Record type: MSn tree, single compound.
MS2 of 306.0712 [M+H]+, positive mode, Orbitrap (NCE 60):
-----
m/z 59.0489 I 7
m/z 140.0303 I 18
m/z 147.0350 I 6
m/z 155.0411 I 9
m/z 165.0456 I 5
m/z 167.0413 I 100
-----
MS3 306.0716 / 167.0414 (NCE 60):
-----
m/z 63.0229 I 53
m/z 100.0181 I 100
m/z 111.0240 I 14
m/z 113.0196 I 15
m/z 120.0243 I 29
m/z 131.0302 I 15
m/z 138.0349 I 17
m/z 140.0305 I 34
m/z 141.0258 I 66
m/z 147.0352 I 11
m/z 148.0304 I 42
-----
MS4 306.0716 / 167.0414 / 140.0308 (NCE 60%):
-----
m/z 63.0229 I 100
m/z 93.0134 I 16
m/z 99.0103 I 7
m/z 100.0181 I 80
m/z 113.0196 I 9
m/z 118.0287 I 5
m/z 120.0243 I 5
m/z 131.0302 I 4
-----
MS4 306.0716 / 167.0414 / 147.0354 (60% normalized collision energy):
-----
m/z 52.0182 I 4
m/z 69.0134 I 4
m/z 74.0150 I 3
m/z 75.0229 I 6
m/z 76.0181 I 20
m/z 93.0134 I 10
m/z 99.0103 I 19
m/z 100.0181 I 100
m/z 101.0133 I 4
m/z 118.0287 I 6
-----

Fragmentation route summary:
C11H14F2N3O3S+, minus C3H9NO3S gives C8H5F2N2+, minus CHN gives C7H4F2N+
C11H14F2N3O3S+, minus C3H9NO3S gives C8H5F2N2+, minus FH gives C8H4FN2+
formula	C11H13F2N3O3S
smiles	COCCS(=O)(=O)NCc1nc2c(F)c(F)ccc2[nH]1
